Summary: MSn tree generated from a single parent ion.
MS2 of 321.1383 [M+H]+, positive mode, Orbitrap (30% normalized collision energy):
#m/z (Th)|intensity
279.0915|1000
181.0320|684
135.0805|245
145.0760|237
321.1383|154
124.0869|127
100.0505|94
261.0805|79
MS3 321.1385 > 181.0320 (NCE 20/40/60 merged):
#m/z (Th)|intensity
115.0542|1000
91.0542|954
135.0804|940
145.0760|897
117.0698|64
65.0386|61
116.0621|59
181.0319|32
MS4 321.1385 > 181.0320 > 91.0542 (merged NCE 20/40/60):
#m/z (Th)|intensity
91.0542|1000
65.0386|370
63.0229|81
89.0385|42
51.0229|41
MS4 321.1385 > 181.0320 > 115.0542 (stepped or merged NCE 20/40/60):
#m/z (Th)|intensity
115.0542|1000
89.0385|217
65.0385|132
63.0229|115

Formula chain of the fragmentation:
C15H21N4O2S+ -(C6H12N4)-> C9H9O2S+ -(C2H2O2S)-> C7H7+
C15H21N4O2S+ -(C6H12N4)-> C9H9O2S+ -(H2O2S)-> C9H7+
- Best-fit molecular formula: C15H20N4O2S
- Resolved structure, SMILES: CC(C)n1ncnc1CNS(=O)(=O)c1ccc2c(c1)CCC2
